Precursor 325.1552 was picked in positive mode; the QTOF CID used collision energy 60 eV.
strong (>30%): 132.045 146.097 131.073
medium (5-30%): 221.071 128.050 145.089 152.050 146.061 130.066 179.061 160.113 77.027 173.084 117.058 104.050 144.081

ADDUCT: [M+H]+
PRECURSOR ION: C19H21N2O3+
FORMULA: C19H20N2O3
GROUPS: ester, amide, methoxy, benzene ring, pyridine
SMILES: N1(C(=O)c2ccc(C(=O)OC)nc2)CC(C(C)C)c2ccccc21
